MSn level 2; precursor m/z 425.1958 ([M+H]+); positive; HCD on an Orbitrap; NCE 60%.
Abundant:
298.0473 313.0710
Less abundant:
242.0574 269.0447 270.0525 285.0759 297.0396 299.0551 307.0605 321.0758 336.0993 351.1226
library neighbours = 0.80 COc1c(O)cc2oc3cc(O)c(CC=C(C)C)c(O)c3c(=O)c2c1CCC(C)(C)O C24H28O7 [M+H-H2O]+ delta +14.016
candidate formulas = C25H28O6 (-0.2 ppm), C13H29ClN10O2S (+0.2 ppm), C13H26ClF5N8 (-0.9 ppm), C12H31Cl2FN8O3 (+1.2 ppm); 70 CHNOPSFCl formulas within 5 ppm
formula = C25H28O6
np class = Shikimates and Phenylpropanoids > Xanthones
smiles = Oc1cc2oc3cc(OC)c(OC)c(CC=C(C)C)c3c(=O)c2c(O)c1CC=C(C)C
name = Cowaxanthone B
reported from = Garcinia cowa
